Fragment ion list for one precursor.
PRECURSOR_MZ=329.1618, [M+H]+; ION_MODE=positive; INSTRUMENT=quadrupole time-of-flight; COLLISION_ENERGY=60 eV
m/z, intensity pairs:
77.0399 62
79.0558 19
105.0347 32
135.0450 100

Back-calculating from [M+H]+, 329.1618 - 1.0073 yields a neutral mass of 328.1545 Da.
Formula: C17H20N4O3, +3.0 ppm, RDBE 10 (one of 42 candidates at 10 ppm).
Interpretation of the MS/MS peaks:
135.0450 C8H7O2+, loss of C9H14N4O
105.0347 C7H5O+, loss of C10H16N4O2
79.0558 C6H7+, loss of C11H14N4O3
77.0399 C6H5+, loss of C11H16N4O3; phenyl
Pieces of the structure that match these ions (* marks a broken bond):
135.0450 *Cc1cccc2c1OCO2
Here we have 6-({[(1,3-dioxaindan-4-yl)methyl]amino}methyl)-4H,5H,6H,7H-pyrazolo[1,5-a]pyridine-3-carboxamide, C17H20N4O3, whose SMILES is NC(=O)c1cnn2c1CCC(CNCc1cccc3c1OCO3)C2.
